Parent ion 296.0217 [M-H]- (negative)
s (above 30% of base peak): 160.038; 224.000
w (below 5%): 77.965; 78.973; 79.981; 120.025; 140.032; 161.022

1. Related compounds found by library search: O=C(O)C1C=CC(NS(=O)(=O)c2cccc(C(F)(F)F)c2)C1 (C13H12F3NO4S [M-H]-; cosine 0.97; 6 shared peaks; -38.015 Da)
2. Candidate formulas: C10H10F3NO4S (+2.4 ppm), C7H12ClN5O4S (-2.9 ppm), C7H9ClFN5O5 (+4.6 ppm), C10H5F2N5O4 (-6.7 ppm), C9H13Cl2F4NO (-6.9 ppm); 57 CHNOPSFCl formulas within 10 ppm
3. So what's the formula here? C10H10F3NO4S
4. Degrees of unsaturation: 5
5. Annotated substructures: carboxylic acid; sulfonamide; benzene ring; trifluoromethyl
6. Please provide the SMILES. O=C(O)CCNS(=O)(=O)c1cccc(C(F)(F)F)c1
7. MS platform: Bruker timsTOF Pro 2
8. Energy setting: 40 eV
9. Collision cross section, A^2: 220.4
